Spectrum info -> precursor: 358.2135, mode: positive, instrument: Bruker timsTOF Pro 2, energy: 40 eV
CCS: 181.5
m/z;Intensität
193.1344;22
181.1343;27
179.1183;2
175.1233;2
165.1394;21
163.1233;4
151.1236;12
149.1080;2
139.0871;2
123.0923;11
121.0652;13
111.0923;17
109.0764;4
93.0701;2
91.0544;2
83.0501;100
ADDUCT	[M+H]+
FORMULA	C20H27N3O3
SMILES	c1cc(C)ccc1OCC(=O)NCC1CCOC1c1c(C)nn(C)c1C
NAME	2-(4-methylphenoxy)-N-{[(2S,3R)-2-(1,3,5-trimethyl-1H-pyrazol-4-yl)oxolan-3-yl]methyl}acetamide
